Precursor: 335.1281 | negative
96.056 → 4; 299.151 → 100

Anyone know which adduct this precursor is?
[M+Cl]-
What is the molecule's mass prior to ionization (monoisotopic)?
300.1586
Best-fit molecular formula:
C16H20N4O2
Key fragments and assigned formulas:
299.151 C16H19N4O2-, 96.056 C4H6N3-
Which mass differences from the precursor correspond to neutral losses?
ClH (hydrogen chloride) to 299.151
Which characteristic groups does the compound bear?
amide; ketone; benzene ring
Structure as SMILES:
C(C)(CC(=O)Nc1cccc(C(C)=O)c1)n1nc(C)nc1C
Instrument:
Orbitrap ID-X
Energy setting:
NCE 20%
